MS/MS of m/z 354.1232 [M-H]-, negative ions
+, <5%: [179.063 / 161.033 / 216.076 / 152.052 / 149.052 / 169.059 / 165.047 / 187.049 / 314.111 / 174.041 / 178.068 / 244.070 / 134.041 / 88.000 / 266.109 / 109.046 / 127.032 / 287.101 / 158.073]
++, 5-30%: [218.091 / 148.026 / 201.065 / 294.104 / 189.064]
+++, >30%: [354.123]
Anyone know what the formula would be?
C17H17F4N3O
Major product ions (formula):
294.104 C17H13FN3O-, 218.091 C9H11F3N3-, 201.065 C9H8F3N2-, 189.064 C8H8F3N2-, 148.026 C5H3F3N2-
In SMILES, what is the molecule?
Cc1ccc(F)cc1C(=O)N1CCCC(c2ncc(C(F)(F)F)[nH]2)C1
MS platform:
Bruker timsTOF Pro 2
CE:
40 eV
Collision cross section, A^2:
187.4
